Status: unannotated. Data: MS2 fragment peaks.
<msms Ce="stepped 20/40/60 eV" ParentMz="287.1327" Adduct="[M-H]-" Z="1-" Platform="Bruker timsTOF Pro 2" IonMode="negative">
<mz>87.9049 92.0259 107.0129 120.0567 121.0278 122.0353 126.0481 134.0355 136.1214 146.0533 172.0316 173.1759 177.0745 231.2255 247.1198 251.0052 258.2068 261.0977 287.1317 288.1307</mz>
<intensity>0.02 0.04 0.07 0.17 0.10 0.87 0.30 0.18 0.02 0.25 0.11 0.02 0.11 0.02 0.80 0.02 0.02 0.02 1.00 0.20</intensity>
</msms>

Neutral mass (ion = [M-H]-): 287.1327 + 1.0073 = 288.1400 Da.
Of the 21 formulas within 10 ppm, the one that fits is C12H18F2N4O2 (+0.7 ppm, RDBE 5).
Proposed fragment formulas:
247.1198 C12H15N4O2-, loss of F2H2
146.0533 C5H6F2N3-, loss of C7H11NO2
134.0355 C6H4N3O-, loss of C6H13F2NO
122.0353 C5H4N3O-, loss of C7H13F2NO
107.0129 C6H3O2-, loss of C6H14F2N4
92.0259 C4H2N3-, loss of C8H15F2NO2
Note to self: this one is CN(CC(O)C1CC1)C(=O)Nc1cnn(C)c1C(F)F, C12H18F2N4O2.
